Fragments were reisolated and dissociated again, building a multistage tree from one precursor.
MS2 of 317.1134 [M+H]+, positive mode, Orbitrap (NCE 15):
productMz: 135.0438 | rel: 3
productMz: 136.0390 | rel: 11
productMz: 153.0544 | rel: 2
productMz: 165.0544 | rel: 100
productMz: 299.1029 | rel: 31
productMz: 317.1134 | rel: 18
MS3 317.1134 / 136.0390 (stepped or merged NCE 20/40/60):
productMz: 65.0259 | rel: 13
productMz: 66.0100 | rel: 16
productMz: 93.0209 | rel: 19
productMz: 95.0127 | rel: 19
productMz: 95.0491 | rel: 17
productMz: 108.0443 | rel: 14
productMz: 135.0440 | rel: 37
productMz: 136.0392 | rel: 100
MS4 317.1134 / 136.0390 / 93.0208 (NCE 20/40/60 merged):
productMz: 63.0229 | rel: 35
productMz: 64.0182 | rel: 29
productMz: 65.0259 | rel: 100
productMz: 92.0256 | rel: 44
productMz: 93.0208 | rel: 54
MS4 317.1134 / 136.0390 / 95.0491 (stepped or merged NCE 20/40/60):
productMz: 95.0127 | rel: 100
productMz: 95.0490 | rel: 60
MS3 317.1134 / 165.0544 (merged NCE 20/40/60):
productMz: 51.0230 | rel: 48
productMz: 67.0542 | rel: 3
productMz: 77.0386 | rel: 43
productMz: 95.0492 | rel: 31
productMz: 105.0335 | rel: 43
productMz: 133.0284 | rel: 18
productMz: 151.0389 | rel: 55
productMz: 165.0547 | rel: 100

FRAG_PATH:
C16H17N2O5+, minus C9H11NO3 gives C7H6NO2+, minus C2H3O gives C5H3NO+
C16H17N2O5+, minus C7H8N2O2 gives C9H9O3+
Question: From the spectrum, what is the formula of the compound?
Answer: C16H16N2O5
Question: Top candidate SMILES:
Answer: COc1ccc(C(=O)NCc2ccc(OC)c(C(=O)O)c2)cn1
